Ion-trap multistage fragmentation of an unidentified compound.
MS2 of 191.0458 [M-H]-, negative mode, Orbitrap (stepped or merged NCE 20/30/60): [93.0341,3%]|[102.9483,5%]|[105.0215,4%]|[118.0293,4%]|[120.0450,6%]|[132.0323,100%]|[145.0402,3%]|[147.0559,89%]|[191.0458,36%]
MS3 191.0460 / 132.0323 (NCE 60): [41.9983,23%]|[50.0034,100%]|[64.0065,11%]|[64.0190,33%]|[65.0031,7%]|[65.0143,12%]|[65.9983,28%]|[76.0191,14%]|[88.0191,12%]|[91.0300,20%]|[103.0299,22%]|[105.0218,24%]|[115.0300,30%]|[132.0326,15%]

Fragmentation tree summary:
C9H7N2O3-, minus C2H3O2 gives C7H4N2O-
{"formula": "C9H8N2O3", "name": "7-hydroxy-1-methyl-1H-indazole-5-carboxylic acid", "smiles": "Cn1ncc2cc(C(=O)O)cc(O)c21"}
